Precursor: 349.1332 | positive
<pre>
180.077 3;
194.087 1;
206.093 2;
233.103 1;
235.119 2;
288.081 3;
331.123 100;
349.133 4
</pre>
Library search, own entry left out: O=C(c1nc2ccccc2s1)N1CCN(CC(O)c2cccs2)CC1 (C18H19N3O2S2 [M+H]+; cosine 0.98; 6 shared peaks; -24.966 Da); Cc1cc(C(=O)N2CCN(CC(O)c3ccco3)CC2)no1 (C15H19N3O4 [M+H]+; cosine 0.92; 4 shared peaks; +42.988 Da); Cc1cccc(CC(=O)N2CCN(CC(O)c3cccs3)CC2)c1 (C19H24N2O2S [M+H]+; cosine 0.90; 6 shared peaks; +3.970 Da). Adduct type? [M+H]+. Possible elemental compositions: C10H19F3N4O6 (+0.7 ppm), C16H20N4O3S (+0.9 ppm), C15H22ClFN2O4 (+2.0 ppm), C14H22FN2O5P (+2.5 ppm); 43 CHNOPSFCl formulas within 5 ppm. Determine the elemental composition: C16H20N4O3S. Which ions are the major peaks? 331.123 C16H19N4O2S+; 288.081 C14H14N3O2S+; 180.077 C8H10N3O2+. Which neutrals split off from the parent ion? H2O (water) to 331.123. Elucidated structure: Cn1nc(C(=O)N2CCN(CC(O)c3cccs3)CC2)ccc1=O. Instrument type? Orbitrap ID-X. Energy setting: 20% (normalized).
